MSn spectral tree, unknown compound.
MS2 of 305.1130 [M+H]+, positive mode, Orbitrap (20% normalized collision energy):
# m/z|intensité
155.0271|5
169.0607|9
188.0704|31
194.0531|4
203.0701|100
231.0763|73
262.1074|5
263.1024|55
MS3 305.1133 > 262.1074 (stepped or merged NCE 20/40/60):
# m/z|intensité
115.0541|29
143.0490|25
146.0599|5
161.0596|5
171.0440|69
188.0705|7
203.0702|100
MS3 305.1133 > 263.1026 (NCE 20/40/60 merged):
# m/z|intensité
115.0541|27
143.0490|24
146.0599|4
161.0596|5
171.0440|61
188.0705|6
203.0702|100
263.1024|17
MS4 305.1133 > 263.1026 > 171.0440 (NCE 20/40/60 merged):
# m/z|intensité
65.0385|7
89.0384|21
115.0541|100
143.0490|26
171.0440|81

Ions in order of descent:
C15H17N2O5+ -(CHNO)-> C14H16NO4+
C15H17N2O5+ -(C2H2O)-> C13H15N2O4+ -(C2H8N2O2)-> C11H7O2+
Formula: C15H16N2O5
Smiles: COC(=O)C1C2c3ccccc3OC1(C)NC(=O)N2C(C)=O
Name: (Chimeric precursor selection)
